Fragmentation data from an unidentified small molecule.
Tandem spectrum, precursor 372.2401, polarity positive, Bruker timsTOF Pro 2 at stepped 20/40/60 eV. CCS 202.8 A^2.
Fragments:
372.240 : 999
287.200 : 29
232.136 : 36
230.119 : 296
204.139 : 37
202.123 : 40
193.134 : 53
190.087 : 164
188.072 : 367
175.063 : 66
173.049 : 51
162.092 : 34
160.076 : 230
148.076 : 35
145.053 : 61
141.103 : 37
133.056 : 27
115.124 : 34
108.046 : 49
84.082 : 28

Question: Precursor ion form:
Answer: [M+H]+
Question: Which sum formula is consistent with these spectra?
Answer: C20H29N5O2
Question: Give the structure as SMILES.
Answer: O(c1ccc(-n2nnc(C(=O)N3CCC(CNC)C3)c2CC)cc1)C(C)C
Question: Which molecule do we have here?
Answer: [(1-{5-ethyl-1-[4-(propan-2-yloxy)phenyl]-1H-1,2,3-triazole-4-carbonyl}pyrrolidin-3-yl)methyl](methyl)amine
